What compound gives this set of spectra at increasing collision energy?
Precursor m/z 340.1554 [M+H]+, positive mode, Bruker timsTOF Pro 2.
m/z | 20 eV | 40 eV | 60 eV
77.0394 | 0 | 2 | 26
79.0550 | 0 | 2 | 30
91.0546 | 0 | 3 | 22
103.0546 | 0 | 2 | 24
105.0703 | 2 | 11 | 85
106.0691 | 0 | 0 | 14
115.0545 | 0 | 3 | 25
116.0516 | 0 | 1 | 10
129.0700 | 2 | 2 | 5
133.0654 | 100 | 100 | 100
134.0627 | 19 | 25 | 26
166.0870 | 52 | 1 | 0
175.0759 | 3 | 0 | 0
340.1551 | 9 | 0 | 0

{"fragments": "166.0870 C9H12NO2+; 133.0654 C9H9O+; 116.0516 C8H6N+; 115.0545 C9H7+; 105.0703 C8H9+; 103.0546 C8H7+; 91.0546 C7H7+; 79.0550 C6H7+", "formula": "C20H21NO4", "smiles": "C(=O)(CC1OCCc2ccccc21)N(C)c1ccccc1C(=O)OC"}
